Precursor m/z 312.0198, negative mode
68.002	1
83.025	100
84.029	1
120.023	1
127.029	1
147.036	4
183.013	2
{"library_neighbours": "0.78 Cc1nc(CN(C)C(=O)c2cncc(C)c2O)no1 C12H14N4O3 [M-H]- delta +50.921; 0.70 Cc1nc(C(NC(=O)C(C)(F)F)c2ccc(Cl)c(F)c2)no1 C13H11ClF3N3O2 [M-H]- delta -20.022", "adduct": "[M-H]-", "neutral_mass": "313.0266", "formula": "C12H9ClFN3O4", "rdbe": "9", "smiles": "c1cc(C(NC(=O)C(=O)O)c2noc(C)n2)cc(F)c1Cl", "instrument": "Bruker timsTOF Pro 2", "collision_energy": "40 eV", "ccs": "237.0"}
